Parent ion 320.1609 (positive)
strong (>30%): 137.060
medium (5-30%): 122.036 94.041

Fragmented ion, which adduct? [M+H]+. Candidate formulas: C16H21N3O4 (+1.3 ppm), C17H22FN3S (+5.6 ppm), C14H18FN7O (-6.5 ppm); 30 CHNOPSFCl formulas within 10 ppm. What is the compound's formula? C16H21N3O4. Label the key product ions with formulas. 137.060 C8H9O2+. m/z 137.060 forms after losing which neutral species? C8H13N3O2. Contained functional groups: amide; phenol; methoxy; benzene ring. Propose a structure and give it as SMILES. COc1ccc(CN(C)C(=O)CCCc2nc(C)no2)cc1O. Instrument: Bruker timsTOF Pro 2. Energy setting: 40 eV. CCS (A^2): 178.1.
